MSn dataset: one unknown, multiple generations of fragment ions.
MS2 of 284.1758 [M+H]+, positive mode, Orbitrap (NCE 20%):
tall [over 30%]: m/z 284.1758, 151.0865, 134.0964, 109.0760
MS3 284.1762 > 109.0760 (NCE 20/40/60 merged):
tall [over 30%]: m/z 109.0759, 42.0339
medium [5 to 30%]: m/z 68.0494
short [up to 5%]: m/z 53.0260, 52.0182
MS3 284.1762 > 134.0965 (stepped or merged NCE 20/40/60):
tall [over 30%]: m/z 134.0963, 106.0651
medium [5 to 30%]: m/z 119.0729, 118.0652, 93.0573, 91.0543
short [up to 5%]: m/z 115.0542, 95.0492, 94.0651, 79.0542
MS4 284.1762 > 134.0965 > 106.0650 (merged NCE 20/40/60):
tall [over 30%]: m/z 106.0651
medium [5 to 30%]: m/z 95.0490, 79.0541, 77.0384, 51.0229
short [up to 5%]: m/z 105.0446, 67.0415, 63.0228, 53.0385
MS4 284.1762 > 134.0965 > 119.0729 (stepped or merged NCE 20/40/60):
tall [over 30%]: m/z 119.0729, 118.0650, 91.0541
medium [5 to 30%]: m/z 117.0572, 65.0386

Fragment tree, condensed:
C17H22N3O+ -(C11H13NO)-> C6H9N2+
C17H22N3O+ -(C8H10N2O)-> C9H12N+ -(C2H4)-> C7H8N+
C17H22N3O+ -(C8H10N2O)-> C9H12N+ -(CH3)-> C8H9N+
1. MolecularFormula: C17H21N3O
2. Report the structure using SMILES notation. Cc1n[nH]c(C)c1CCC(=O)N1CC(C)c2ccccc21
